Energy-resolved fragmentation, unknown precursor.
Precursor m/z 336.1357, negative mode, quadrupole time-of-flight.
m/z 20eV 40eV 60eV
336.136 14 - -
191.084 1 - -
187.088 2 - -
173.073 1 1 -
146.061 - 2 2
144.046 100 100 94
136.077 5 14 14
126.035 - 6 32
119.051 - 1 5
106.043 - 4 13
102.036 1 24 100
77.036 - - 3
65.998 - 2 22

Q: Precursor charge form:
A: [M-H]-
Q: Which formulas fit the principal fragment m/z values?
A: 144.046 C9H6NO-, 136.077 C8H10NO-, 126.035 C9H4N-, 106.043 C5H4N3-, 65.998 C3NO-
Q: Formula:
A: C19H19N3O3
Q: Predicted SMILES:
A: O=C(NCCc1ccc(O)cc1)NCc1cc(-c2ccccc2)on1
